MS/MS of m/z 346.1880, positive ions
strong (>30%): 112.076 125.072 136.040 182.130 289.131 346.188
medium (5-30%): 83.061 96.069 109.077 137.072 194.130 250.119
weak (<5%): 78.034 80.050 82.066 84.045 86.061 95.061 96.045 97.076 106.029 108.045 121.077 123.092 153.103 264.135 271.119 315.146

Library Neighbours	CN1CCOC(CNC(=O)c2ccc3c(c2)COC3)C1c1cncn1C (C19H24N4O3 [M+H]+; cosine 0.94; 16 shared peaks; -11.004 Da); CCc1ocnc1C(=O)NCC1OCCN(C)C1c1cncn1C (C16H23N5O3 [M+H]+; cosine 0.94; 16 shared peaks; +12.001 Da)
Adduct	[M+H]+
Neutral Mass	345.1801
Candidate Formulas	C12H26F3N5OS (-0.8 ppm), C17H23N5O3 (+1.8 ppm), C9H28ClN9OS (-5.5 ppm), C14H24F5N3O (-9.4 ppm); 37 CHNOPSFCl formulas within 10 ppm
Formula	C17H23N5O3
Name	2-methoxy-N-{[(2S,3S)-4-methyl-3-(1-methyl-1H-imidazol-5-yl)morpholin-2-yl]methyl}pyridine-3-carboxamide
Smiles	COc1ncccc1C(=O)NCC1OCCN(C)C1c1cncn1C
Instrument	Bruker timsTOF Pro 2
Collision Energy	stepped 20/40/60 eV
Ccs	181.4
